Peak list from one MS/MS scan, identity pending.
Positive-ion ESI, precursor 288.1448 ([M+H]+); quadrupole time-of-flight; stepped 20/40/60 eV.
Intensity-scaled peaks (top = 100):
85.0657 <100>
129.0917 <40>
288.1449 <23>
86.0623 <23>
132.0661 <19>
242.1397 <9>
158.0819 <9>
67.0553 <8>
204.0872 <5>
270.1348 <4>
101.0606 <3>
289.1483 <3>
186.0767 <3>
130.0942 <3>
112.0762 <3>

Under [M+H]+, neutral M equals 288.1448 - 1.0073 = 287.1375 Da.
Of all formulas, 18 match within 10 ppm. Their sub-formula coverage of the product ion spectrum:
C13H21NO6 +2.2 ppm, 41%
C14H17N5O2 -2.4 ppm, 20%
C11H23F2NO3S +3.0 ppm, 36%
C11H18FN5O3 -6.4 ppm, 32%
C12H22N3O3P -8.2 ppm, 32%
Most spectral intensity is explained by C13H21NO6; it sits at +2.2 ppm with RDBE 4.
Formulas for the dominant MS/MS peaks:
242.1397 C12H20NO4+, loss of formic acid (or H2O + CO) (CH2O2)
158.0819 C7H12NO3+, loss of C6H10O3
132.0661 C5H10NO3+, loss of C8H12O3
129.0917 C7H13O2+, loss of C6H9NO4
86.0623 C4H8NO+, loss of C9H14O5
85.0657 C5H9O+, loss of C8H13NO5
67.0553 C5H7+, loss of C8H15NO6
Spectrum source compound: CC(OCC1CCCO1)C(=O)N1CCOCC1C(=O)O, C13H21NO6.
